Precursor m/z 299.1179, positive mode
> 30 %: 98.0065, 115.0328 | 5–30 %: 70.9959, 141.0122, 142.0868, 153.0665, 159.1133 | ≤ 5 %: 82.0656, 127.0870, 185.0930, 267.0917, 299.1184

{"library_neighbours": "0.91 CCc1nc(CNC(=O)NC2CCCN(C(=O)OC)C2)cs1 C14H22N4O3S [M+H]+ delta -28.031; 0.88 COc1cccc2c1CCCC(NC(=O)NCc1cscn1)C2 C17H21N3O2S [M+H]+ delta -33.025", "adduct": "[M+H]+", "formula": "C12H18N4O3S", "name": "methyl 3-({[(1,3-thiazol-4-yl)methyl]carbamoyl}amino)piperidine-1-carboxylate", "smiles": "COC(=O)N1CCCC(NC(=O)NCc2cscn2)C1", "instrument": "Bruker timsTOF Pro 2", "collision_energy": "20/40/60 eV combined", "ccs": "162.3"}
